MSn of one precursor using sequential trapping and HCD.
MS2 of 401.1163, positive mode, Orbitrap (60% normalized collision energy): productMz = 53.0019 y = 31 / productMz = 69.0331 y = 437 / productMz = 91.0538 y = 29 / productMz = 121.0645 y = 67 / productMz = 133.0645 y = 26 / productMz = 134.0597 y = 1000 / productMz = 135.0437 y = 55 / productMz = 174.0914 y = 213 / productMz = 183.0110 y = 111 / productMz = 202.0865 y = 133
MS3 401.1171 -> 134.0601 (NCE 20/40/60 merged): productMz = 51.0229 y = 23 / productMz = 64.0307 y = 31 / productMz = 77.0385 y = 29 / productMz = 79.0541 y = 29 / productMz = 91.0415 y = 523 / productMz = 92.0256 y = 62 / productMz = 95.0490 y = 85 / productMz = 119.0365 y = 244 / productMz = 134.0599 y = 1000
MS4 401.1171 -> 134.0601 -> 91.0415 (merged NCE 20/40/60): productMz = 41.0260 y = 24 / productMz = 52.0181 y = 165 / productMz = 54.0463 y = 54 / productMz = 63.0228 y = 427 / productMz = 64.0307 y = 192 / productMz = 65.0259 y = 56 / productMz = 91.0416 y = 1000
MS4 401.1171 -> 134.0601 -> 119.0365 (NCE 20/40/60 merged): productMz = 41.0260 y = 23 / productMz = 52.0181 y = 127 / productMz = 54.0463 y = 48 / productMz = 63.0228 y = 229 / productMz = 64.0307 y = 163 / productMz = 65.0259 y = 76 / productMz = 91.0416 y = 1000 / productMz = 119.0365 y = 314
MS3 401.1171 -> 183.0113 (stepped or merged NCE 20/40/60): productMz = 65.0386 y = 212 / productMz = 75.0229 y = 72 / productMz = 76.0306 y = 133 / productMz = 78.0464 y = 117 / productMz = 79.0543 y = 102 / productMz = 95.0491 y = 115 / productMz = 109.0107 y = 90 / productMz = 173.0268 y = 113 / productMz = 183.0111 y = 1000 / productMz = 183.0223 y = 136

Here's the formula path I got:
C20H21N2O5S+ -(C12H13NO4S)-> C8H8NO+ -(C2H3O)-> C6H5N+
C20H21N2O5S+ -(C12H13NO4S)-> C8H8NO+ -(CH3)-> C7H5NO+
C20H21N2O5S+ -(C12H14N2O2)-> C8H7O3S+
- What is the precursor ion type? [M+H]+
- Molecular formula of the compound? C20H20N2O5S
- Any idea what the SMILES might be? COc1ccc(-c2nc(CCNC(=O)c3cccc(S(C)(=O)=O)c3)co2)cc1
